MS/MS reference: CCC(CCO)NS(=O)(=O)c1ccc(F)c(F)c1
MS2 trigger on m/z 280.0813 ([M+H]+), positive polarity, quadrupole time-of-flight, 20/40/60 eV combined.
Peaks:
69.0705:90[C5H9+] 93.0148:21 111.0247:27 113.0205:999[C6H3F2+] 131.0300:38 141.0262:272 176.9827:947[C6H3F2O2S+] 194.0080:380[C6H6F2NO2S+] 206.0081:44[C7H6F2NO2S+] 234.0401:325[C9H10F2NO2S+] 262.0711:31[C11H14F2NO2S+]
CCS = 154.5
